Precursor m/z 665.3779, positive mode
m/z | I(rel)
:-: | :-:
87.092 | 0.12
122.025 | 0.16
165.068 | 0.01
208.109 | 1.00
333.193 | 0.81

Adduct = [2M+H]+
Neutral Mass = 332.1848
Formula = C17H24N4O3
Rdbe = 8
Smiles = O=C(NC1CCCCC1)N1CCN(C(=O)c2ccc(O)nc2)CC1
Name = N-cyclohexyl-4-(6-hydroxypyridine-3-carbonyl)piperazine-1-carboxamide
Instrument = Bruker timsTOF Pro 2
Collision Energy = 20/40/60 eV combined
Ccs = 246.8
